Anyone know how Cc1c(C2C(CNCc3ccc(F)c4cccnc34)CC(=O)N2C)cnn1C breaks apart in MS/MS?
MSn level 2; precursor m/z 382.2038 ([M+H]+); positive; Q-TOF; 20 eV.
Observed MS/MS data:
Short (<5%): 194.1295 [C10H16N3O+], 286.1341 [C19H16N3+] | Medium (5-30%): 351.1618 [C20H20FN4O+] | Tall (>30%): 160.0566 [C10H7FN+], 189.0832 [C11H10FN2+], 382.2047 [C21H25FN5O+]
Ion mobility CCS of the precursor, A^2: 191.2
